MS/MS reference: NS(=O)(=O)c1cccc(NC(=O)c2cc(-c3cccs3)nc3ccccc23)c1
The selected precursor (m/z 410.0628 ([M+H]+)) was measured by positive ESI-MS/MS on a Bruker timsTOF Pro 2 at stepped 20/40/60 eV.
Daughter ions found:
  410.063,100
  329.074,11
  312.068,8
  311.063,7
  301.079,15
  238.033,13
  211.045,52
  210.038,34
CCS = 184.8
